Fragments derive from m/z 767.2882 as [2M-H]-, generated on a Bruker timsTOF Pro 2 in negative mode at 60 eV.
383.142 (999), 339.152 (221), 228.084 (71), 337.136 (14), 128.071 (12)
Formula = C21H21FN2O4
Smiles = Cc1cc(F)cc(C(=O)Nc2ccc(C(=O)N3CCC(C(=O)O)CC3)cc2)c1
Name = 1-[4-(3-fluoro-5-methylbenzamido)benzoyl]piperidine-4-carboxylic acid
